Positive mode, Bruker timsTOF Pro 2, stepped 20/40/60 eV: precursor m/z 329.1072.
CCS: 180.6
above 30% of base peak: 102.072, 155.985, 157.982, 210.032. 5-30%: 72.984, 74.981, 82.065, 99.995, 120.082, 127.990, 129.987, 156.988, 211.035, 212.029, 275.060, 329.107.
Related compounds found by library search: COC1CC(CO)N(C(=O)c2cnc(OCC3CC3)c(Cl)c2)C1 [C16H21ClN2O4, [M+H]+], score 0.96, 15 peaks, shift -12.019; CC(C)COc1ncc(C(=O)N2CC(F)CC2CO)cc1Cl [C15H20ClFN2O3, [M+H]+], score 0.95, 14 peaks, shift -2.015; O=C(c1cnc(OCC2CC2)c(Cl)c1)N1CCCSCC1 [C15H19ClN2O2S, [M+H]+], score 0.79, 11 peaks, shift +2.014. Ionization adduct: [M+H]+. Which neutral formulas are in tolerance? C8H18ClFN8OS (+0.7 ppm), C15H18ClFN2O3 (+2.8 ppm), C13H14F6N2O (-3.4 ppm), C9H18F5N2O3P (+7.3 ppm), C11H19F6O2P (-8.4 ppm); 72 CHNOPSFCl formulas within 10 ppm. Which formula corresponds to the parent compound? C15H18ClFN2O3. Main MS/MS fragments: 275.060 C11H13ClFN2O3+, 210.032 C10H9ClNO2+, 155.985 C6H3ClNO2+, 127.990 C5H3ClNO+, 102.072 C5H9FN+. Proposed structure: C1C(F)CC(CO)N1C(=O)c1cnc(OCC2CC2)c(Cl)c1. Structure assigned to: [(2S,4S)-1-[5-chloro-6-(cyclopropylmethoxy)pyridine-3-carbonyl]-4-fluoropyrrolidin-2-yl]methanol.
